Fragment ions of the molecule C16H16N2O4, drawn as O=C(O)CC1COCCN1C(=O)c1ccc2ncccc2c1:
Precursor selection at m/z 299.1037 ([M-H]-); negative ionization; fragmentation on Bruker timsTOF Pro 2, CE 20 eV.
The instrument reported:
197.0725 12
255.1142 100
299.1044 56
CCS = 170.4
